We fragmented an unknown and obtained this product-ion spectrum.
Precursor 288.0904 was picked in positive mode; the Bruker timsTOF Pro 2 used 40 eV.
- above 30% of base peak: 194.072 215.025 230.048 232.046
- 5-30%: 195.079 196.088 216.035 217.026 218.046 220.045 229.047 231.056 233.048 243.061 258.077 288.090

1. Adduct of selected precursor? [M+H]+
2. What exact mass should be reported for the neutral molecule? 287.0825
3. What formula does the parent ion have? C15H15ClN3O+
4. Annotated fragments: 258.077 C14H13ClN3+, 230.048 C12H9ClN3+, 194.072 C12H8N3+
5. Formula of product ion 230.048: C12H9ClN3+
6. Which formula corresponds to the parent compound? C15H14ClN3O
7. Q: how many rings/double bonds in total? 10
8. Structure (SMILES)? Cc1cc(Cl)c2ncc(C#N)c(N3CC(CO)C3)c2c1
9. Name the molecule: 8-chloro-4-[3-(hydroxymethyl)azetidin-1-yl]-6-methylquinoline-3-carbonitrile
